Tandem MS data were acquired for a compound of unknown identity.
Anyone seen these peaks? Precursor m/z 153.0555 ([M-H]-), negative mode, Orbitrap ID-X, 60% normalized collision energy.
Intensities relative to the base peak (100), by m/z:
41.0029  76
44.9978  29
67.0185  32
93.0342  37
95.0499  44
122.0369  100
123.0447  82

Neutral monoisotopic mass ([M-H]-): 153.0555 + 1.0073 = 154.0628 Da
Got 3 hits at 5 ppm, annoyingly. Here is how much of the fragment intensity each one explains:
C6H12F2S 0.0 ppm, 0%
C8H10O3 -1.4 ppm, 100%
C3H11ClN4O +4.1 ppm, 45%
With C8H10O3, the peak at m/z 95.0499 becomes C6H7O-; with C3H11ClN4O it stays unassigned.
Fragments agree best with C8H10O3, which has 4 rings plus double bonds and a -1.4 ppm error.
Fragment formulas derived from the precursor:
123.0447 C7H7O2-, loss of formaldehyde (CH2O)
122.0369 C7H6O2-, loss of CH3O
95.0499 C6H7O-, loss of C2H2O2
93.0342 C6H5O-, loss of C2H4O2
Biosynthetic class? Shikimates and Phenylpropanoids > Phenylethanoids (C6-C2)
The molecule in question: Hydroxytyrosol (C8H10O3), SMILES Oc1cc(CCO)ccc1O.
